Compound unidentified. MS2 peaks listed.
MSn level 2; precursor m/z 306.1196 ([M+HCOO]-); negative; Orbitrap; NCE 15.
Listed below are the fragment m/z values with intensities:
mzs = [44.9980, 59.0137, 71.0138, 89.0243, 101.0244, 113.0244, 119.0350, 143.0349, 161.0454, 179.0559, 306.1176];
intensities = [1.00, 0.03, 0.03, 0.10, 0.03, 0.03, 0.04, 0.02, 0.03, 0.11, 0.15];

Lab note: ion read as [M+HCOO]-, so M = 306.1196 - 44.9982 = 261.1214 Da.
Even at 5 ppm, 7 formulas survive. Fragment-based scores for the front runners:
C7H15F4N5O +0.5 ppm, 94%
C11H19NO6 +0.6 ppm, 100%
C12H23NOS2 -2.7 ppm, 86%
C12H15N5O2 -4.5 ppm, 90%
Assigning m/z 119.0350 as C4H7O4- works for C11H19NO6; the same peak has no subformula in C7H15F4N5O.
Top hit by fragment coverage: C11H19NO6 [+0.6 ppm, RDBE 3]
Explained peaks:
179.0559 C6H11O6-, loss of C6H9NO2
119.0350 C4H7O4-, loss of C8H13NO4
89.0243 C3H5O3-, loss of C9H15NO5
59.0137 C2H3O2-, loss of C10H17NO6; acetate or sugar cross-ring ion
44.9980 CHO2-, loss of C11H19NO6
Explained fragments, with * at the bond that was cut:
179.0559 *OC1OC(CO)C(O)C(O)C1O
119.0350 *OC(CO)C(O)C(*)O
Correct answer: OC1C(O)C(CO)OC(OC(C)C(C)C#N)C1O with formula C11H19NO6
